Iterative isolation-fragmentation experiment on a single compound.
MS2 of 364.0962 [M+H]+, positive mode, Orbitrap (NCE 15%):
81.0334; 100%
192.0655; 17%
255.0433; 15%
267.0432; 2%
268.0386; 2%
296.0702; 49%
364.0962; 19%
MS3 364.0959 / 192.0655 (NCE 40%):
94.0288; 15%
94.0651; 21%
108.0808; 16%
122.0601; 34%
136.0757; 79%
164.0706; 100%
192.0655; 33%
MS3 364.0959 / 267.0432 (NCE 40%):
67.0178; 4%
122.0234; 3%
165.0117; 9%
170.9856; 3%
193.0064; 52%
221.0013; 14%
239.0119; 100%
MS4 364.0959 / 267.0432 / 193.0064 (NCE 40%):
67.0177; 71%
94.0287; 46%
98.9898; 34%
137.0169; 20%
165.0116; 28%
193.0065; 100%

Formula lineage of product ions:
C16H18N3O5S+, minus C6H8N2O2S gives C10H10NO3+
C16H18N3O5S+, minus C5H7NO gives C11H11N2O4S+, minus C3H6O2 gives C8H5N2O2S+
Q: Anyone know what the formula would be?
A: C16H17N3O5S
Q: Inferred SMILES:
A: CCOC(=O)c1csc(NC(=O)C2CC(=O)N(Cc3ccco3)C2)n1
Q: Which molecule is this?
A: ethyl 2-({[1-(furan-2-ylmethyl)-5-oxopyrrolidin-3-yl]carbonyl}amino)-1,3-thiazole-4-carboxylate
